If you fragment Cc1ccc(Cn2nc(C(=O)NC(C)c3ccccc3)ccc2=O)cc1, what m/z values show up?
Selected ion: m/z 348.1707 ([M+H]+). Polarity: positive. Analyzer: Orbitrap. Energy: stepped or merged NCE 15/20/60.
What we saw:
# m/e	RelativeIntensity	Ion
79.0538	5	C6H7+
103.0538	3	C8H7+
105.0695	100	C8H9+
244.1083	17	C13H14N3O2+
